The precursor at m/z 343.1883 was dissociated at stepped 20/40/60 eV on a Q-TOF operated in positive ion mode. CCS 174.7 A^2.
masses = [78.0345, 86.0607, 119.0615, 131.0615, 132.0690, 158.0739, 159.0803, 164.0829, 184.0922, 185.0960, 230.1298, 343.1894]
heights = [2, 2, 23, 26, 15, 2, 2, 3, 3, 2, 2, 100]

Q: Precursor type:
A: [M+H]+
Q: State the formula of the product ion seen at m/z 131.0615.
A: C8H7N2+
Q: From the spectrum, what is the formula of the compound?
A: C17H22N6O2
Q: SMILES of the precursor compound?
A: CCn1c(C2CC(OC)CN2Cc2cccc3nccn23)n[nH]c1=O
